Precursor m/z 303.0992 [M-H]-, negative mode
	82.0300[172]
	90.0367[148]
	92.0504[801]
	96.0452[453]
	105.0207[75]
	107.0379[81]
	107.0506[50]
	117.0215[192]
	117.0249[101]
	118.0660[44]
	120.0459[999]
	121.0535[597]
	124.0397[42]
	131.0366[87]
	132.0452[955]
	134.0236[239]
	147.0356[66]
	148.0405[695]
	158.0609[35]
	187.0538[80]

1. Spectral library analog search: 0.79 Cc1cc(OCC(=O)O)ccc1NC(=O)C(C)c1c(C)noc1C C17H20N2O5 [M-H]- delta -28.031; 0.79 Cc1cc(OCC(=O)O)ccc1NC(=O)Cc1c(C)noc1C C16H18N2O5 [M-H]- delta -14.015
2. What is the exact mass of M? 304.1059
3. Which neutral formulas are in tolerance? C16H20N2S2 (-1.0 ppm), C9H22Cl2N4O3 (-1.4 ppm), C15H16N2O5 (+1.8 ppm), C13H18F2N2O2S (+2.5 ppm), C9H17N6O4P (+5.2 ppm); 49 CHNOPSFCl formulas within 10 ppm
4. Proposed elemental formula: C15H16N2O5
5. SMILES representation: Cc1nc(C)c(C(=O)Nc2ccc(OCC(=O)O)cc2C)o1
6. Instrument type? Bruker timsTOF Pro 2
7. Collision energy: 60 eV
8. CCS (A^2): 171.2
